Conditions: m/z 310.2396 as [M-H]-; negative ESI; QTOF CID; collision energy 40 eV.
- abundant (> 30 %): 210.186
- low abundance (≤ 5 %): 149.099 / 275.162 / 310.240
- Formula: C18H33NO3
- Report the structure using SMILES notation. C(NC(=O)CC1CCC(C(C)(C)CC)CC1)C1(O)CCOC1
